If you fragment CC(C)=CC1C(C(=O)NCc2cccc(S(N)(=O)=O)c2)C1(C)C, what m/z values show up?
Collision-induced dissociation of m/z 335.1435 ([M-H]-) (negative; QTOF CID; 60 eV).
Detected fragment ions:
{61.9712 : 15 <NOS->; 63.9621 : 13 <O2S->; 77.9656 : 13 <NO2S->; 78.9733 : 22 <HNO2S->; 79.9814 : 100 <H2NO2S->; 92.0508 : 28 <C6H6N->; 104.0504 : 5 <C7H6N->; 105.0583 : 18 <C7H7N->; 106.0467 : 5; 119.0618 : 30; 121.0762 : 13; 121.0802 : 5; 146.0610 : 10 <C9H8NO->; 156.0112 : 11 <C6H6NO2S->; 161.0724 : 3; 169.0208 : 69 <C7H7NO2S->; 181.0086 : 6; 183.0242 : 44; 185.0389 : 12 <C7H9N2O2S->; 211.0164 : 3}
CCS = 192.0
